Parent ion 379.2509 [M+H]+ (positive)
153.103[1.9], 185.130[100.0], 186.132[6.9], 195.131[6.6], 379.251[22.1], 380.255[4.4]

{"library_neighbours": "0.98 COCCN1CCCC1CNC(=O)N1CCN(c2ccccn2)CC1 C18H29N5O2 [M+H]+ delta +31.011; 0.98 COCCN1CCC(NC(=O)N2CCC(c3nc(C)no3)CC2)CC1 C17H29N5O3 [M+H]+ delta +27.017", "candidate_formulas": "C20H31FN4O2 (+1.4 ppm), C15H32ClFN8 (+3.6 ppm), C17H35FN4O2S (-7.5 ppm), C18H30F4N4 (+7.8 ppm), C20H36F2O2S (+8.5 ppm); 31 CHNOPSFCl formulas within 10 ppm", "formula": "C20H31FN4O2", "groups": "methoxy, tertiary amine, aniline nitrogen, urea, benzene ring, piperidine, piperazine", "smiles": "COCCN1CCC(NC(=O)N2CCN(c3ccccc3F)CC2C)CC1", "instrument": "Bruker timsTOF Pro 2", "collision_energy": "20 eV", "ccs": "196.6"}
